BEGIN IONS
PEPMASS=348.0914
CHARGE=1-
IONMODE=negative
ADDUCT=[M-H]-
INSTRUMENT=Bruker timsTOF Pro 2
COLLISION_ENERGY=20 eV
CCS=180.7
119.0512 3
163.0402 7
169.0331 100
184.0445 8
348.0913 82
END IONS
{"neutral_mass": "349.0984", "formula": "C17H19NO5S", "rdbe": "9", "groups": "carboxylic acid; phenol; sulfonamide; benzene ring", "smiles": "C(=O)(O)C(Cc1ccc(O)cc1)NS(=O)(=O)c1ccccc1CC"}
